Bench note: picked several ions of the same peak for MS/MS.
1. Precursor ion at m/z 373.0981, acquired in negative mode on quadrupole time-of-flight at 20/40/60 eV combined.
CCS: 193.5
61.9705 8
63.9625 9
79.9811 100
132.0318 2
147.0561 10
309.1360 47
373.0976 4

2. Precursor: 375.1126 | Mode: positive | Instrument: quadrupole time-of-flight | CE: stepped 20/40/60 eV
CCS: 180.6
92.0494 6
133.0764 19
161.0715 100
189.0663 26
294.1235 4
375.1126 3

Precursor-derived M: 374.1054 from 373.0981 as [M-H]-; 374.1053 from 375.1126 as [M+H]+.
formula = C17H18N4O4S
fragments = from the [M-H]- precursor, 147.0561 C8H7N2O-; 79.9811 H2NO2S-; 63.9625 O2S-; 61.9705 NOS-
smiles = Cn1c(=O)n(CC(=O)Nc2ccc(CS(N)(=O)=O)cc2)c2ccccc21
